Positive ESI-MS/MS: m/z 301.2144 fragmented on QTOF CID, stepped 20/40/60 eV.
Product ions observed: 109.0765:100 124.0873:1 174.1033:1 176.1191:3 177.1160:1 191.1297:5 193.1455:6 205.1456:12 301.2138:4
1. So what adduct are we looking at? [M+H]+
2. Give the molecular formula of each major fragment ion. 205.1456 C11H17N4+; 193.1455 C10H17N4+; 191.1297 C10H15N4+; 109.0765 C6H9N2+
3. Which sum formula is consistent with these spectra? C16H24N6
4. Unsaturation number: 8
5. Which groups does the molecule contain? tertiary amine; aniline nitrogen; pyrrolidine; pyrazole
6. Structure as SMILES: Cc1c(CN2CCCC2c2ccc(N(C)C)nn2)cnn1C
